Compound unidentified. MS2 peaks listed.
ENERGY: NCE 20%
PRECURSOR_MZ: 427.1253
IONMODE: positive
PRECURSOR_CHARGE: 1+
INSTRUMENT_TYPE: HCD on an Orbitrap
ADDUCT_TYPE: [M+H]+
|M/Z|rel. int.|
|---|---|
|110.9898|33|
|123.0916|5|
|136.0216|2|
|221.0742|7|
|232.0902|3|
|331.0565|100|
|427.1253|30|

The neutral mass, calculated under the [M+H]+ assumption, is 427.1253 - 1.0073 = 426.1180 Da.
Taking C21H22N4O2S2 from the 130 candidates at 5 ppm (-0.9 ppm error, RDBE 13).
Explained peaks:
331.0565 C16H15N2O2S2+, loss of C5H8N2
232.0902 C12H14N3S+, loss of C9H9NO2S
221.0742 C11H13N2OS+, loss of C10H10N2OS
123.0916 C7H11N2+, loss of C14H12N2O2S2
110.9898 C5H3OS+, loss of C16H20N4OS
The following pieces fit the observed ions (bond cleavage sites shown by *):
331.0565 *CCN(C(=O)c1cccs1)c1nc2c(OCC)cccc2s1
221.0742 *CCN(*)c1nc2c(OCC)cccc2s1
123.0916 *CCn1nc(C)cc1C
110.9898 *C(=O)c1cccs1
Our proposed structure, CCOc1cccc2sc(N(CCn3nc(C)cc3C)C(=O)c3cccs3)nc12, matches the formula C21H22N4O2S2.
